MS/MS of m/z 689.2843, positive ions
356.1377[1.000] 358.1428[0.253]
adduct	[2M+Na]+
neutral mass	333.1477
formula	C20H19N3O2
instrument	Bruker timsTOF Pro 2
collision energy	40 eV
ccs	255.4
